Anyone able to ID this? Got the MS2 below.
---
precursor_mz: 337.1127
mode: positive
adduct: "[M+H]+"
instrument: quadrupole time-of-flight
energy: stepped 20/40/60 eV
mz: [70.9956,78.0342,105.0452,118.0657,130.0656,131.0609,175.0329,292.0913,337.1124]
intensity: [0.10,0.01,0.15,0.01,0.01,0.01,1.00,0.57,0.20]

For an [M+H]+ ion, the uncharged species has mass 337.1127 - 1.0073 = 336.1054 Da.
Mass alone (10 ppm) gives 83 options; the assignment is C18H16N4OS, error +2.8 ppm, RDBE 13.
Top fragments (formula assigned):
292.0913 C17H14N3S+, loss of formamide (or NH3 + CO) (CH3NO)
175.0329 C9H7N2S+, loss of C9H10N2O
Substructures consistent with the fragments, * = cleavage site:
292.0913 *C1Cc2ccccc2N1Cc1csc(-c2ccccn2)n1
175.0329 *Cc1csc(-c2ccccn2)n1
Formula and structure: C18H16N4OS; NC(=O)C1Cc2ccccc2N1Cc1csc(-c2ccccn2)n1
